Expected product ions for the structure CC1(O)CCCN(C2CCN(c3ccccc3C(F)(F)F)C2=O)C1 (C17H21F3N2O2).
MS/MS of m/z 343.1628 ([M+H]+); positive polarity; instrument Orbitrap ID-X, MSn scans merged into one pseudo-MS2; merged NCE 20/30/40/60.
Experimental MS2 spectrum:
x=82.0650; i=100; label=C5H8N+ | x=325.1520; i=47; label=C17H20F3N2O+ | x=97.0885; i=46; label=C6H11N+ | x=124.1119; i=44; label=C8H14N+ | x=96.0806; i=42; label=C6H10N+ | x=67.0415; i=19; label=C4H5N+ | x=94.0650; i=11; label=C6H8N+ | x=80.0493; i=10; label=C5H6N+
